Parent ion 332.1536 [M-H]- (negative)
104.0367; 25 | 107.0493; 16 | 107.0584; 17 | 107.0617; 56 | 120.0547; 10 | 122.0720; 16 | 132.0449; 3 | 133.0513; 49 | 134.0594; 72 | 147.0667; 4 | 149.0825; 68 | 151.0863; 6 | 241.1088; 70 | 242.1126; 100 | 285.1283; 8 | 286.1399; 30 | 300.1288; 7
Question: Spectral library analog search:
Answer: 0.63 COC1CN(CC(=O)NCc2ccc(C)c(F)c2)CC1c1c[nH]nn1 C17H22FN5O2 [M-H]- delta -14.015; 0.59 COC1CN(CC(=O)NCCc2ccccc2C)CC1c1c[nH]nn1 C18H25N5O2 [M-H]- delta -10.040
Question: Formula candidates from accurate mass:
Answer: C16H20FN5O2 (+2.3 ppm), C13H24ClF4N3 (+4.2 ppm), C19H19N5O (+5.8 ppm), C11H20F5N5O (+6.2 ppm), C14H28N3O2PS (-9.3 ppm); 38 CHNOPSFCl formulas within 10 ppm
Question: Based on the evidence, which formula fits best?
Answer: C16H20FN5O2
Question: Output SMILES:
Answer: COC1CN(CC(=O)NCc2ccccc2F)CC1c1c[nH]nn1
Question: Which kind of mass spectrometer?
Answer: Bruker timsTOF Pro 2
Question: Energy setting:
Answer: 40 eV
Question: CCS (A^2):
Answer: 186.2
